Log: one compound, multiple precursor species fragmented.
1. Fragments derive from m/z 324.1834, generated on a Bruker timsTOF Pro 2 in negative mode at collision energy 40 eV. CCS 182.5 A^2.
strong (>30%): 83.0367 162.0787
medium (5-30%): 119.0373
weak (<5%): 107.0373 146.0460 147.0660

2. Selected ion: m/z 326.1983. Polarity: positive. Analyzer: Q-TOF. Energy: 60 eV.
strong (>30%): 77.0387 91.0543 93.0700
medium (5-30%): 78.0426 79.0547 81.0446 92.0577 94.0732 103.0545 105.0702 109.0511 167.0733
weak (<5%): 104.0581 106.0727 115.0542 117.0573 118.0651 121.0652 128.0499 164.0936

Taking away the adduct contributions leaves 325.1907 from 324.1834 as [M-H]-, 325.1910 from 326.1983 as [M+H]+.
- Molecular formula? C18H23N5O
- Assign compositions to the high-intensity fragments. from the [M+H]+ precursor, 105.0702 C8H9+; 103.0545 C8H7+; 93.0700 C7H9+; 91.0543 C7H7+; 77.0387 C6H5+
- Identify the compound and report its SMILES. Cc1nc2ncnn2c(NCc2ccccc2COC(C)C)c1C
- State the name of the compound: 5,6-dimethyl-N-({2-[(propan-2-yloxy)methyl]phenyl}methyl)-[1,2,4]triazolo[1,5-a]pyrimidin-7-amine
